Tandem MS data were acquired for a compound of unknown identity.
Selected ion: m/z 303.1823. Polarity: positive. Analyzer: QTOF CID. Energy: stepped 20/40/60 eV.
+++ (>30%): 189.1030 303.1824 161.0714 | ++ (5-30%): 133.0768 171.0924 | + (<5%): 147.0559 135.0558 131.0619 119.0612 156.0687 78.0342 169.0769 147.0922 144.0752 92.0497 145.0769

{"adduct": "[M+H]+", "precursor_ion": "C16H23N4O2+", "formula": "C16H22N4O2", "smiles": "NC(=O)C1CCN(C(=O)c2cccnc2N2CCCCC2)C1", "name": "1-[2-(piperidin-1-yl)pyridine-3-carbonyl]pyrrolidine-3-carboxamide"}
